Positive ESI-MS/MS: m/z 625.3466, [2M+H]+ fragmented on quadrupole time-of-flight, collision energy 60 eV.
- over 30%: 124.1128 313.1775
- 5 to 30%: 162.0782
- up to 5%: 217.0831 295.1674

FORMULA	C16H20N6O
FRAGMENTS	313.1775 C16H21N6O+; 295.1674 C16H19N6+; 162.0782 C7H8N5+; 124.1128 C8H14N+
SMILES	O=C(Nc1cnn(-c2ncccn2)c1)C1CC2CCCCC2N1
